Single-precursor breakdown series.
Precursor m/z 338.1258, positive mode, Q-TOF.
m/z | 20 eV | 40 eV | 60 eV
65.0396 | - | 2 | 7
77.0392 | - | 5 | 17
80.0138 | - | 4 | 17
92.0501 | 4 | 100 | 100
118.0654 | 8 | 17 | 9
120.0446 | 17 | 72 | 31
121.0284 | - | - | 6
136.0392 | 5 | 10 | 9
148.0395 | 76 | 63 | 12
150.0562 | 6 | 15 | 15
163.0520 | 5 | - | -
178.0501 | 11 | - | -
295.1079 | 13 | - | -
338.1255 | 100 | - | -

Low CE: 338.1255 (C17H16N5O3+) most intense. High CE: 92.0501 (C6H6N+) most intense.
Question: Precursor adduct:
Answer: [M+H]+
Question: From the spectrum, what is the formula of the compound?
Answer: C17H15N5O3
Question: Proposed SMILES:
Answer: Cc1ccccc1-c1nnn(CC(=O)Nc2ccc3c(c2)OCO3)n1
